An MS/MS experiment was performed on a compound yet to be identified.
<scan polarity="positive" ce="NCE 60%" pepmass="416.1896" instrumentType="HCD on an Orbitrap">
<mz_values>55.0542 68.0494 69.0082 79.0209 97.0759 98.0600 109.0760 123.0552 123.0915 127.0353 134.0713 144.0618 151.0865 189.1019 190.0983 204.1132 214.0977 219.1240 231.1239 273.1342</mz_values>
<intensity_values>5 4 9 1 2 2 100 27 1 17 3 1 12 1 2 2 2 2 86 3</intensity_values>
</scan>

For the [M+H]+ case the neutral comes to 416.1896 - 1.0073 = 415.1823 Da.
53 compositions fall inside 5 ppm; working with C21H23F2N5O2 (+0.8 ppm; RDBE 12).
The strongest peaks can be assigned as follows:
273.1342 C14H17N4O2+, loss of C7H7F2N
231.1239 C12H15N4O+, loss of C9H9F2NO
151.0865 C8H11N2O+, loss of C13H13F2N3O
127.0353 C7H5F2+, loss of C14H19N5O2
123.0552 C6H7N2O+, loss of C15H17F2N3O
109.0760 C6H9N2+, loss of C15H15F2N3O2
68.0494 C4H6N+, loss of C17H18F2N4O2
Verdict: Cc1nn(-c2nc(=O)c(C)c(C)[nH]2)c(C)c1CCC(=O)NCc1c(F)cccc1F (formula C21H23F2N5O2).
